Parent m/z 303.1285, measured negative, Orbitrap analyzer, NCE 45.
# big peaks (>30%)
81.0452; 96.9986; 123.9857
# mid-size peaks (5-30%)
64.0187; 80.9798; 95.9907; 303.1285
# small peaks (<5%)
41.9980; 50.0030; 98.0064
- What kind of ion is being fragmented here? [M-H]-
- Anyone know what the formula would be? C15H20N4OS
- What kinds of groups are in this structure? urea, piperidine, thiophene, imidazole
- SMILES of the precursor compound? Cc1nccn1CC1CCN(C(=O)Nc2cccs2)CC1
